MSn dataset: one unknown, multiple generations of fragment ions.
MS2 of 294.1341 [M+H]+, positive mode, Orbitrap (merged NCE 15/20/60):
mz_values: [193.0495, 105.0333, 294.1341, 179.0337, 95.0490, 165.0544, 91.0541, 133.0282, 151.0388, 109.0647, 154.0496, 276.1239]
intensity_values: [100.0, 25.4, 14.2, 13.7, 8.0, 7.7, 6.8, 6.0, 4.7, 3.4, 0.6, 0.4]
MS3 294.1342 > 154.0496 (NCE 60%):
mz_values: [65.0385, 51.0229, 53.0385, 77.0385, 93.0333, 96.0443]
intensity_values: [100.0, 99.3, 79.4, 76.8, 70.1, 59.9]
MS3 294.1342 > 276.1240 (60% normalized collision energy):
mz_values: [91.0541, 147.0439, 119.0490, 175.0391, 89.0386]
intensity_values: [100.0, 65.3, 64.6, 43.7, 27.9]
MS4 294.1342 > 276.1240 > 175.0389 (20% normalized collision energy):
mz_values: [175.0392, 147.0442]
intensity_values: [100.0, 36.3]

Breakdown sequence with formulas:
C15H20NO5+ -(H2O)-> C15H18NO4+ -(C5H11NO)-> C10H7O3+
formula: C15H19NO5
smiles: COc1cc(C)c(C(=O)NCC2CCCO2)cc1C(=O)O
